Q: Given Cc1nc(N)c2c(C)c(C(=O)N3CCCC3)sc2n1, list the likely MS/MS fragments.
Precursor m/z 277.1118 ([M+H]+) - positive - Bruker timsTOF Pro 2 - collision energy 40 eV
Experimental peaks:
98.061:61 110.007:58 137.018:889 161.017:26 163.034:31 165.013:230 178.045:679 180.060:28 206.039:999 260.087:150 277.113:96
CCS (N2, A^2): 166.0
